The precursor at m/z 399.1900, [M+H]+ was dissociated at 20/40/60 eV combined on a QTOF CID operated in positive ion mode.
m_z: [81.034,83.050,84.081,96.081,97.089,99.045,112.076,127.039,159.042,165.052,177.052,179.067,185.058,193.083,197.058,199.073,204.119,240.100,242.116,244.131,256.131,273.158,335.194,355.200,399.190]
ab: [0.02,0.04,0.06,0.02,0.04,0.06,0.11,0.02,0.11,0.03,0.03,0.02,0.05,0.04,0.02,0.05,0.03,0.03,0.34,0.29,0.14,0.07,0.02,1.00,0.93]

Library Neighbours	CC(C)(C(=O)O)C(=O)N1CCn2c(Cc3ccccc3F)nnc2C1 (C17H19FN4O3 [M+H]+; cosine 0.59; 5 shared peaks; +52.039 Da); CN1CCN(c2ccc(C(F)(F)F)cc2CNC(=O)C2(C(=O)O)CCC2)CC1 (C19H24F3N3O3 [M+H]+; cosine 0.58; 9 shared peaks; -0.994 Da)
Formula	C20H25F3N2O3
Fragments	355.200 C19H26F3N2O+; 273.158 C14H20F3N2+; 256.131 C14H17F3N+; 244.131 C13H17F3N+; 242.116 C13H15F3N+; 159.042 C8H6F3+; 112.076 C6H10NO+; 99.045 C5H7O2+
Diagnostic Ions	84.081 = tetrahydropyridinium (piperidine type)
Groups	carboxylic acid; amide; tertiary amine; benzene ring; piperidine; trifluoromethyl
Smiles	CN1CCCC(CNC(=O)C2(C(=O)O)CCC2)C1c1ccc(C(F)(F)F)cc1
